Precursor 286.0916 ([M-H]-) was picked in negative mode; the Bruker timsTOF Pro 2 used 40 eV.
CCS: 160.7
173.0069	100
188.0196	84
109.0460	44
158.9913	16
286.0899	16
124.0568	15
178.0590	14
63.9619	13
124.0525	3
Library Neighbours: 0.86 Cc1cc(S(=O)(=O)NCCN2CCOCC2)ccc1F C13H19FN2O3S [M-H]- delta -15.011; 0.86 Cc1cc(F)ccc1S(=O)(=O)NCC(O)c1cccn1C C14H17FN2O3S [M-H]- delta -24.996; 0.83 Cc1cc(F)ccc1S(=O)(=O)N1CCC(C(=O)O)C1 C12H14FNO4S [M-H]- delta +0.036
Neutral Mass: 287.0991
Formula: C13H18FNO3S
Fragments: 188.0196 C7H7FNO2S-; 109.0460 C7H6F-; 63.9619 O2S-
Smiles: Cc1cc(F)ccc1S(=O)(=O)NC(C)C1CCCO1
